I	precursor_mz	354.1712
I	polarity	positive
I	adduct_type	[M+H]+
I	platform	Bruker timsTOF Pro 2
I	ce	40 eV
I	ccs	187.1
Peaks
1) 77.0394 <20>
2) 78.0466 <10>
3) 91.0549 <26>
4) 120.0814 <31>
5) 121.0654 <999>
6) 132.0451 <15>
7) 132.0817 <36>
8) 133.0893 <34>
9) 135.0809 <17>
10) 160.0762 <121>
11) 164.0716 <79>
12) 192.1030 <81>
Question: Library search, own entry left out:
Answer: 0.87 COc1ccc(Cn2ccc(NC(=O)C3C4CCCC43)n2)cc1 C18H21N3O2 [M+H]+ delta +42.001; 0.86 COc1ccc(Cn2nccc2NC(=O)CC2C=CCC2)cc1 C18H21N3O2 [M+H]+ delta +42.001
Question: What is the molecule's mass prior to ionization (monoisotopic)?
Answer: 353.1627
Question: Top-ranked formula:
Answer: C21H23NO4
Question: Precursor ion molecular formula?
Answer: C21H24NO4+
Question: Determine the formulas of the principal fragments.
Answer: 192.1030 C11H14NO2+, 164.0716 C9H10NO2+, 160.0762 C10H10NO+, 133.0893 C9H11N+, 132.0817 C9H10N+, 121.0654 C8H9O+, 120.0814 C8H10N+
Question: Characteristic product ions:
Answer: 121.0654 = methoxybenzyl, 91.0549 = benzyl/tropylium
Question: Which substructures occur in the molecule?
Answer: ester, amide, methoxy, benzene ring
Question: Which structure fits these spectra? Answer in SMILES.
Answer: COC(=O)c1cccc2c1CCCN2C(=O)CCc1ccc(OC)cc1
Question: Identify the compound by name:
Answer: methyl 1-[3-(4-methoxyphenyl)propanoyl]-1,2,3,4-tetrahydroquinoline-5-carboxylate
